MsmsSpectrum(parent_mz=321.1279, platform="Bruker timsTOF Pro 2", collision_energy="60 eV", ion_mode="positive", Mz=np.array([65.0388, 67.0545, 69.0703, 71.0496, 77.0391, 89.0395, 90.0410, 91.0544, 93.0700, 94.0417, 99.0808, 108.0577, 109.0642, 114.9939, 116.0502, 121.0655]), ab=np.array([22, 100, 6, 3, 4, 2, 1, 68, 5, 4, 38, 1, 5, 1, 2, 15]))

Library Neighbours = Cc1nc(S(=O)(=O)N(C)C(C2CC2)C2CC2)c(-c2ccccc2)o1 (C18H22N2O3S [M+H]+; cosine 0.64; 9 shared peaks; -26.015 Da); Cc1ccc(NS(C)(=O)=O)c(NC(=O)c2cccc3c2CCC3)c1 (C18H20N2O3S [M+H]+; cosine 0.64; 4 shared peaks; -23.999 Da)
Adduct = [M+H]+
Candidate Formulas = C13H19ClF2N4O (-2.9 ppm), C16H20N2O3S (+3.6 ppm), C13H24N2O3S2 (-6.9 ppm), C11H20F4N2O2S (+7.7 ppm); 57 CHNOPSFCl formulas within 10 ppm
Formula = C16H20N2O3S
Diagnostic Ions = 91.0544 = benzyl/tropylium, 77.0391 = phenyl
Rdbe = 8
Name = 2-[(2-methoxycyclopentyl)sulfanyl]-5-[(2-methoxyphenyl)methyl]-1,3,4-oxadiazole
Smiles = COc1ccccc1Cc1nnc(SC2CCCC2OC)o1
